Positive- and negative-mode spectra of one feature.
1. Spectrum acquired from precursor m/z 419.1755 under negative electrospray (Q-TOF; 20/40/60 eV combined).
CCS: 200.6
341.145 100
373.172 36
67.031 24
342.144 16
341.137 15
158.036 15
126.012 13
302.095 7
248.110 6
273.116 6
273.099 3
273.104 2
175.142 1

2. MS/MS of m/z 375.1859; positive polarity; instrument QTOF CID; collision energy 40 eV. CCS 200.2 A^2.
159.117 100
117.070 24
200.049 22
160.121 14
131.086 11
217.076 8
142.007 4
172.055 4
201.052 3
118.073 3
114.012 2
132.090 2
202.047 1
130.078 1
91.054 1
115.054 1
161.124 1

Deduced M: 374.1773 from 419.1755 as [M+HCOO]-, 374.1786 from 375.1859 as [M+H]+.
1. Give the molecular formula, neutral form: C19H26N4O2S
2. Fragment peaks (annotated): from the [M+H]+ precursor, 172.055 C6H10N3OS+, 159.117 C12H15+, 142.007 C4H4N3OS+, 131.086 C10H11+, 117.070 C9H9+
3. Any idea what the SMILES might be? C1CCc2cc(C(C)NC(=O)CSc3nncn3CCOC)ccc2C1
4. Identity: 2-{[4-(2-methoxyethyl)-4H-1,2,4-triazol-3-yl]sulfanyl}-N-[1-(5,6,7,8-tetrahydronaphthalen-2-yl)ethyl]acetamide
